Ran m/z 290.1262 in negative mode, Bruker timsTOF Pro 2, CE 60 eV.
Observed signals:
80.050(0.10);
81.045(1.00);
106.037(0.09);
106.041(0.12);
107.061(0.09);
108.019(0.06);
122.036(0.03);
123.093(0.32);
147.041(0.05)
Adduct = [M-H]-
Formula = C13H17N5O3
Smiles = Cc1c(C(=O)Nc2ccn(CC(=O)O)n2)cnn1C(C)C
